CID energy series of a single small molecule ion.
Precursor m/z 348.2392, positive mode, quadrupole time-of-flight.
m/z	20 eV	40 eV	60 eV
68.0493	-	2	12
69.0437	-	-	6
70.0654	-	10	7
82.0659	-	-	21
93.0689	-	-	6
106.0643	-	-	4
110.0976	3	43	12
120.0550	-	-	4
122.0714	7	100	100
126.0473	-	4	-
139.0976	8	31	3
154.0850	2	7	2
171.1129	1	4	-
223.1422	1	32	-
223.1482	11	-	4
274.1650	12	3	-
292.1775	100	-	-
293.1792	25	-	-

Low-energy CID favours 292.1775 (C14H22N5O2+), whereas high-energy CID favours 122.0714 (C6H8N3+).
ADDUCT: [M+H]+
FRAGMENTS: 292.1775 C14H22N5O2+, 274.1650 C14H20N5O+, 122.0714 C6H8N3+, 110.0976 C7H12N+, 82.0659 C5H8N+, 70.0654 C4H8N+, 68.0493 C4H6N+
FORMULA: C18H29N5O2
SMILES: CC(C)(C)OC(=O)N1C2CCC1CC(NC1CCCn3ncnc31)C2
